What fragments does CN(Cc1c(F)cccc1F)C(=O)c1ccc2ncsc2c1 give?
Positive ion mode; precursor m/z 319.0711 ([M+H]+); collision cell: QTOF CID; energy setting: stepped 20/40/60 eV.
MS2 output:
101.020 0.06
107.030 0.04 (C7H4F+)
127.036 1.00 (C7H5F2+)
134.006 0.08 (C7H4NS+)
162.001 0.21 (C8H4NOS+)
175.033 0.03
319.072 0.42 (C16H13F2N2OS+)
Collision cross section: 168.4
